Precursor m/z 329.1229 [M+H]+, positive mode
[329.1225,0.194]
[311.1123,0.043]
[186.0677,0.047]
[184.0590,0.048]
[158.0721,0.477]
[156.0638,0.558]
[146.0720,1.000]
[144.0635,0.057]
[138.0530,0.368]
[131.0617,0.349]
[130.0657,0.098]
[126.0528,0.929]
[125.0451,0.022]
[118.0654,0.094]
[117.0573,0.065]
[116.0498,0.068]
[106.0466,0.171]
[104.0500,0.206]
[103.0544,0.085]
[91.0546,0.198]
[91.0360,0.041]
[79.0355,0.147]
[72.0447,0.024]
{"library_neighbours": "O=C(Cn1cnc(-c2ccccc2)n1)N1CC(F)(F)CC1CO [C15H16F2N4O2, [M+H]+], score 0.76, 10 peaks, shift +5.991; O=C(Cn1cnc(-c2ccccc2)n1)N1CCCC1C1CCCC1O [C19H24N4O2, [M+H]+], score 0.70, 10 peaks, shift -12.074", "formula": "C14H15F3N4O2", "precursor_ion": "C14H16F3N4O2+", "smiles": "CC(O)(CNC(=O)Cn1cc(-c2ccccc2)nn1)C(F)(F)F", "instrument": "Bruker timsTOF Pro 2", "collision_energy": "40 eV", "ccs": "176.4"}
